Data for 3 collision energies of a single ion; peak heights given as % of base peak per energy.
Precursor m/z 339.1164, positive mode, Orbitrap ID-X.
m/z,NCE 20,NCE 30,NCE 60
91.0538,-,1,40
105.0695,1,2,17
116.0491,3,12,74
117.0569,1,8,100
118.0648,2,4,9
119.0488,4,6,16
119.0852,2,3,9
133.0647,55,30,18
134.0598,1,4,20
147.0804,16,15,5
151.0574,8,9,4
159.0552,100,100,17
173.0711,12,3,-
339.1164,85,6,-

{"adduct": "[M+H]+", "formula": "C19H18N2O2S", "smiles": "Cc1ccc(C)c(C(=O)CSc2nnc(-c3ccccc3C)o2)c1"}
